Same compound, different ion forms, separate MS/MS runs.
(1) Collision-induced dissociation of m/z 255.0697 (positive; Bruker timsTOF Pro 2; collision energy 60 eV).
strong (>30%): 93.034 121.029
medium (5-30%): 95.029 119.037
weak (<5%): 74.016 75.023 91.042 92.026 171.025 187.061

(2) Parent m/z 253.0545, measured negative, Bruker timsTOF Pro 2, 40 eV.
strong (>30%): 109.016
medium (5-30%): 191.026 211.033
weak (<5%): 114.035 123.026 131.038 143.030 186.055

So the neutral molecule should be 254.0624 from 255.0697 as [M+H]+; 254.0618 from 253.0545 as [M-H]-.
- What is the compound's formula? C10H8F2N4O2
- Label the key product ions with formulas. from the [M+H]+ precursor, 121.029 C7H5O2+; 95.029 C6H4F+; 93.034 C6H5O+
- State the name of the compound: 4-(difluoromethoxy)-N-(4H-1,2,4-triazol-3-yl)benzamide
- Enter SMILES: O=C(Nc1nnc[nH]1)c1ccc(OC(F)F)cc1
